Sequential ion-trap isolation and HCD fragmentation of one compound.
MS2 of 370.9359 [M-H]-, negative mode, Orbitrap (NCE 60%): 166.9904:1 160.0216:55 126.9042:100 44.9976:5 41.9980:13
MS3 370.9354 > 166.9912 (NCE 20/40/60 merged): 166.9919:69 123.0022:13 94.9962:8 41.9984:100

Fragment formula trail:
C12H8IN2O2S- -(C6H5I)-> C6H3N2O2S-
- Elemental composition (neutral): C12H9IN2O2S
- Give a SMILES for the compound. O=C(NNC(=O)c1ccccc1I)c1cccs1
- Best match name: 2-iodo-N'-(2-thienylcarbonyl)benzohydrazide
